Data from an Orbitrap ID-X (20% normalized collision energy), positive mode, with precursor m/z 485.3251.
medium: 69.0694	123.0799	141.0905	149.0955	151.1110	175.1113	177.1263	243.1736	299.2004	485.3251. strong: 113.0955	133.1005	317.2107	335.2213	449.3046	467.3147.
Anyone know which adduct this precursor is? [M+H-2H2O]+. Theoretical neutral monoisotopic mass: 520.3400. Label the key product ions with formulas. 467.3147 C30H43O4+; 449.3046 C30H41O3+; 335.2213 C20H31O4+; 133.1005 C10H13+; 113.0955 C7H13O+. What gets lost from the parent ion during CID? H2O (water) to 467.3147, H4O2 (two waters) to 449.3046. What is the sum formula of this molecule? C30H48O7. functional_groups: ketone, alcohol, steroid-type tetracycle. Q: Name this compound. Cucurbitacin IIb. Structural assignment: CC(C)(O)CCC(=O)C(C)(O)C1C(O)CC2(C)C3CC=C4C(CC(O)C(O)C4(C)C)C3(C)C(=O)CC12C. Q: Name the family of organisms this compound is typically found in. Cucurbitaceae.
